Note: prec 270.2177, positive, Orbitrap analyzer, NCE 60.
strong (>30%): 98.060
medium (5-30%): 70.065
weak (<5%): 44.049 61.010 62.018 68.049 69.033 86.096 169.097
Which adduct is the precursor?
[M+H]+
What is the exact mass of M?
269.2103
Anyone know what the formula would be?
C14H27N3O2
Parent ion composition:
C14H28N3O2+
What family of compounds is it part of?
Carboxylic acids and derivatives / Amino acids, peptides, and analogues
Any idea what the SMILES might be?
CC(C)N(CCNC(=O)CN1CCCC1=O)C(C)C
Identified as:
pramiracetam
